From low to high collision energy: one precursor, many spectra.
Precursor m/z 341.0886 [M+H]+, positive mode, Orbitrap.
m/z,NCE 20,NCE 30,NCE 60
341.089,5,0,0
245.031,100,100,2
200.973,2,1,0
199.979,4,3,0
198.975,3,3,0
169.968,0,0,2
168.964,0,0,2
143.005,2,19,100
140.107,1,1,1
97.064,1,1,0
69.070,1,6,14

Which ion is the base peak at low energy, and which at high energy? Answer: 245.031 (C10H11ClFN2S+) and 143.005 (C7H5ClF+), respectively.
Q: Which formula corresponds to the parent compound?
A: C16H18ClFN2OS
Q: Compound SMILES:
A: O=C(C1CCCC1)N1CCN=C1SCc1c(F)cccc1Cl
